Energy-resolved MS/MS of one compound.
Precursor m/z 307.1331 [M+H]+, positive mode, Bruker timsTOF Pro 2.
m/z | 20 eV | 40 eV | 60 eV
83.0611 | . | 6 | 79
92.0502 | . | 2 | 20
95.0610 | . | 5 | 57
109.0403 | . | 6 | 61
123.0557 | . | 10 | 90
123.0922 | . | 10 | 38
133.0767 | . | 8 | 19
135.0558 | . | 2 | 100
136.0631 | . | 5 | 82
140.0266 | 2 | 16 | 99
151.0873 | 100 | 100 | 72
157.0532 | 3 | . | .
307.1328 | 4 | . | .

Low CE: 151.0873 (C8H11N2O+) most intense. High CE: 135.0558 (C7H7N2O+) most intense.
Question: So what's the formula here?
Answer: C15H19ClN4O
Question: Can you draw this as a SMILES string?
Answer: Cc1n[nH]c(C(C)C)c1C(=O)NC(C)c1ccc(Cl)cn1
